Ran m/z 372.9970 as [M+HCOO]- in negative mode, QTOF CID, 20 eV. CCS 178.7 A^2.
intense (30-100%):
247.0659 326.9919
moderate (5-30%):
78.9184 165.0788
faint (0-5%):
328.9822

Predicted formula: C11H13BrN4OS
Q: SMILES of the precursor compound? Cn1nccc1CNC(=O)NCc1ccc(Br)s1
